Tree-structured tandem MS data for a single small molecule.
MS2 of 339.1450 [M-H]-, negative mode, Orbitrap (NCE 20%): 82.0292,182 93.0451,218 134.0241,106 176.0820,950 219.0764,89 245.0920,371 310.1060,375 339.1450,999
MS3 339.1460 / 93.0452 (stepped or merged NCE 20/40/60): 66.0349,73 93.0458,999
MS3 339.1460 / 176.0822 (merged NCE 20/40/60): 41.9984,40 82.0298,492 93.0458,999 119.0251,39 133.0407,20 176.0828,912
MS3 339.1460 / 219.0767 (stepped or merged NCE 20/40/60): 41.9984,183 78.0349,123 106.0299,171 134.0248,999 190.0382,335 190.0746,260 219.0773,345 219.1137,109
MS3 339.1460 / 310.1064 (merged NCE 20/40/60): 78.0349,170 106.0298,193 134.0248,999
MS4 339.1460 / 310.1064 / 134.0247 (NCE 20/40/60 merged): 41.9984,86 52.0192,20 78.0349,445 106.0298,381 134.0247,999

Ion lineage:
C18H19N4O3-, minus C13H14N2O3 gives C5H5N2-
C18H19N4O3-, minus C9H9NO2 gives C9H10N3O-
C18H19N4O3-, minus C7H8N2 gives C11H11N2O3-
C18H19N4O3-, minus C2H5 gives C16H14N4O3-, minus C9H10N3O gives C7H4NO2-
1. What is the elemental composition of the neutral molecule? C18H20N4O3
2. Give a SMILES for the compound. CCOc1ccc(NC(=O)N2CCN(c3cccnc3)C(=O)C2)cc1
